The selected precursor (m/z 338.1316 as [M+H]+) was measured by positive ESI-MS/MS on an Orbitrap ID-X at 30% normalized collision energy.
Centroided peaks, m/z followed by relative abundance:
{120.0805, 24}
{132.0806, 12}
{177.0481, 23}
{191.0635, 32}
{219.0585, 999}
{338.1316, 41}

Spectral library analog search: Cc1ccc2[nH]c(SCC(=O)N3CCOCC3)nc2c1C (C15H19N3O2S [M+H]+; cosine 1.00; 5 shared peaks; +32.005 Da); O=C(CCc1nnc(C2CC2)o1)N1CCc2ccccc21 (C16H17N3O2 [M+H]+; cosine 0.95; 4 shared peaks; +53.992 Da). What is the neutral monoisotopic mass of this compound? 337.1249. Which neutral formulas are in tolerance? C19H19N3OS (-1.7 ppm), C14H22F2NO4P (-3.3 ppm), C13H21ClF5NO (+3.4 ppm), C8H21F2N5O5S (+3.5 ppm); 29 CHNOPSFCl formulas within 5 ppm. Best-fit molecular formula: C19H19N3OS. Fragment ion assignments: 219.0585 C11H11N2OS+, 191.0635 C10H11N2S+. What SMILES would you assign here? Cc1cc2nc(SCC(=O)N3CCc4ccccc43)[nH]c2cc1C. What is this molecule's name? 2-(2,3-dihydro-1H-indol-1-yl)-2-oxoethyl 5,6-dimethyl-1H-benzimidazol-2-yl sulfide.
